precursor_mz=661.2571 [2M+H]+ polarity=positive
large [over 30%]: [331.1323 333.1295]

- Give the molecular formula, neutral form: C17H19ClN4O
- Product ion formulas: 331.1323 C17H20ClN4O+
- Instrument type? Bruker timsTOF Pro 2
- Which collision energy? 20 eV
- CCS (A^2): 248.1
